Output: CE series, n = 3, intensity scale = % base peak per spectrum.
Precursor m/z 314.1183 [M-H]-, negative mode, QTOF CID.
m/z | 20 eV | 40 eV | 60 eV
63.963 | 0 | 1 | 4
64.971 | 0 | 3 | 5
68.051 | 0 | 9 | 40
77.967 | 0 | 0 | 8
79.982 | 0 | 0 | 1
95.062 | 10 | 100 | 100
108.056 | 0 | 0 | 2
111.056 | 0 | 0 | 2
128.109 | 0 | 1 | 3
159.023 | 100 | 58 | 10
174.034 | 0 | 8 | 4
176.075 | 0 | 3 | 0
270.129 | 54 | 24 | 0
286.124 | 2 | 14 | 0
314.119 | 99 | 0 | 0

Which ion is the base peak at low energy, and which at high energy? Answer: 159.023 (C5H7N2O2S-) and 95.062 (C5H7N2-), respectively.
Which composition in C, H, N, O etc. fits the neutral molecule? C13H21N3O4S
Predicted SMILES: Cc1cnn(C)c1S(=O)(=O)N1CCCCCCC1C(=O)O
